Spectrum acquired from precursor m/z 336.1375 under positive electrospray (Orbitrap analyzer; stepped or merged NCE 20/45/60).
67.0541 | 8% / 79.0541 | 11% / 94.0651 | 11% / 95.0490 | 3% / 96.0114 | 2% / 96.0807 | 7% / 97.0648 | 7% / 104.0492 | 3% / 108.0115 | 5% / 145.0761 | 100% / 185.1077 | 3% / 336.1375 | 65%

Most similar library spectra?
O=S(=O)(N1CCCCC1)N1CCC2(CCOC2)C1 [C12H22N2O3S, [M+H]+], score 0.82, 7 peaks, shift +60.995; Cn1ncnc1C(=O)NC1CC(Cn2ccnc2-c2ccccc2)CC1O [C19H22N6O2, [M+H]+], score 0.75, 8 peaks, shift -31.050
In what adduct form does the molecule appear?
[M+H]+
Identify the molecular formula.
C16H21N3O3S
Which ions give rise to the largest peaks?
145.0761 C9H9N2+, 108.0115 C2H6NO2S+, 97.0648 C6H9O+, 96.0807 C6H10N+, 95.0490 C6H7O+, 94.0651 C6H8N+, 79.0541 C6H7+, 67.0541 C5H7+
Best-matching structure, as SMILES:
CS(=O)(=O)NC1CC(Cn2ccnc2-c2ccccc2)CC1O
